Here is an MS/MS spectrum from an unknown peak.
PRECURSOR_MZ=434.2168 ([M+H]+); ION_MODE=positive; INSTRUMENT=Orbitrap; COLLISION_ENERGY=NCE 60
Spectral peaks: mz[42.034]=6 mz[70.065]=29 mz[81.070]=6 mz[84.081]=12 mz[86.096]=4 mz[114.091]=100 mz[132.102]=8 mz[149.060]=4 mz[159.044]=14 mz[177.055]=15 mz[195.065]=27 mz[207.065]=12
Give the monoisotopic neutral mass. 433.2101. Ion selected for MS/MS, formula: C23H32NO7+. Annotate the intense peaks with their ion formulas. 195.065 C10H11O4+; 177.055 C10H9O3+; 159.044 C10H7O2+; 114.091 C6H12NO+; 70.065 C4H8N+. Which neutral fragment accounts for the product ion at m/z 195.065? C13H21NO3. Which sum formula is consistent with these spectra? C23H31NO7. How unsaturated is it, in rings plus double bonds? 9. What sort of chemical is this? Isocoumarans / Isobenzofuranones. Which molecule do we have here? mycophenolate mofetil. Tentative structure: COc1c(C)c2c(c(O)c1CC=C(C)CCC(=O)OCCN1CCOCC1)C(=O)OC2.
